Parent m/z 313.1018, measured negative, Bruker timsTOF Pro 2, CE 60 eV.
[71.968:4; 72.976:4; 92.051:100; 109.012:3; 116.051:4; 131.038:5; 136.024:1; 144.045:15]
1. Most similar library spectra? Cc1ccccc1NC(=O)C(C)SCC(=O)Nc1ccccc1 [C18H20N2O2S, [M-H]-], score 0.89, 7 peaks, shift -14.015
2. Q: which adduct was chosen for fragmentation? [M-H]-
3. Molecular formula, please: C17H18N2O2S
4. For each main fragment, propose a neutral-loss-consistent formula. 131.038 C8H5NO-, 116.051 C8H6N-, 92.051 C6H6N-, 72.976 C2HOS-, 71.968 C2OS-
5. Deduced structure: c1ccccc1NC(=O)CSC(C)C(=O)Nc1ccccc1
6. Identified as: N-phenyl-2-{[(phenylcarbamoyl)methyl]sulfanyl}propanamide
